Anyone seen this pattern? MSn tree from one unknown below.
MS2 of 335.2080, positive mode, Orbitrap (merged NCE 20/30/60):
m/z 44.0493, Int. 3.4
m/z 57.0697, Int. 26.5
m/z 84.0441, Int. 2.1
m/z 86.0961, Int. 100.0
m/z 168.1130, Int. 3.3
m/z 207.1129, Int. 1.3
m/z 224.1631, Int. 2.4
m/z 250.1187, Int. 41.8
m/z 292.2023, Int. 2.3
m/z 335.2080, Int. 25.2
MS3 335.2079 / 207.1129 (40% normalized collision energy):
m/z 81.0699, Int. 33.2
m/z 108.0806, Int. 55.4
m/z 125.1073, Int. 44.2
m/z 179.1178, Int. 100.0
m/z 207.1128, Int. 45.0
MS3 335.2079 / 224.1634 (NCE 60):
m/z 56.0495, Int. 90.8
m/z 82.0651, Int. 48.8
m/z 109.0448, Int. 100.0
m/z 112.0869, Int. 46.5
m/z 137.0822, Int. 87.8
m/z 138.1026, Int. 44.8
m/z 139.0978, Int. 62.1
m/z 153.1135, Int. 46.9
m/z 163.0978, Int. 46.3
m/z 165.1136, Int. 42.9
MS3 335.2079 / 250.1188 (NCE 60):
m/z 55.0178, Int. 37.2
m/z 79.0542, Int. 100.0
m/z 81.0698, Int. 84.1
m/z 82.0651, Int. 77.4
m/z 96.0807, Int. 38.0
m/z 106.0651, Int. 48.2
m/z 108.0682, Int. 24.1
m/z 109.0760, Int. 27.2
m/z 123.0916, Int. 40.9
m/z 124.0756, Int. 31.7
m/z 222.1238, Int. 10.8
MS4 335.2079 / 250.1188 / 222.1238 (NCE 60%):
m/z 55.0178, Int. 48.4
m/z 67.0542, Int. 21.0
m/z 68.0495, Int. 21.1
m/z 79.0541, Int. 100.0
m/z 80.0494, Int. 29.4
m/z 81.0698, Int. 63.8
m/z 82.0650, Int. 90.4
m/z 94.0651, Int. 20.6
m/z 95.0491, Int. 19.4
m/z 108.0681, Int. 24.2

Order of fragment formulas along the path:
C17H27N4O3+, minus C6H12N2O gives C11H15N2O2+
C17H27N4O3+, minus C4H5N3O gives C13H22NO2+
C17H27N4O3+, minus C5H11N gives C12H16N3O3+, minus CO gives C11H16N3O2+
Question: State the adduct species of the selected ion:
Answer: [M+H]+
Question: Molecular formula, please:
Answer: C17H26N4O3
Question: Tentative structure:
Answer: n1conc1CC1CCN(C(=O)C2CC(=O)N(CC(C)C)C2)CC1
